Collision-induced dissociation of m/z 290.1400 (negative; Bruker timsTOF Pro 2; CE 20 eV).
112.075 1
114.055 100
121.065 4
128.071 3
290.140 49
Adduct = [M-H]-
Candidate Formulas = C16H21NO4 (+0.7 ppm), C13H22FNO5 (-3.2 ppm), C17H22FNS (+5.4 ppm); 17 CHNOPSFCl formulas within 10 ppm
Formula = C16H21NO4
Rdbe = 7
Smiles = COc1ccc(CCCC(=O)N2CCCC2C(=O)O)cc1
